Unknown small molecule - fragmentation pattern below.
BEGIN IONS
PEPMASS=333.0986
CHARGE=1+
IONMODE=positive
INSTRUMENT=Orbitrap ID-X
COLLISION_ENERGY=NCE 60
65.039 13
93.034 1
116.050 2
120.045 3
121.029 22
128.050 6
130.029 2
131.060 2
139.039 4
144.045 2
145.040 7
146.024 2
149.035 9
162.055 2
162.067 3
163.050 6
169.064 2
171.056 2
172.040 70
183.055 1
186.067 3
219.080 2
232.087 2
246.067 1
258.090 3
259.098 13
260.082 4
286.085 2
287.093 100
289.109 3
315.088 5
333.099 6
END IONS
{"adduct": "[M+H-H2O]+", "formula": "C18H14N4O4", "groups": "carboxylic acid; aniline nitrogen; benzene ring; pyrimidine", "smiles": "O=C(O)c1cccc(Nc2ccnc(Nc3ccccc3C(=O)O)n2)c1"}
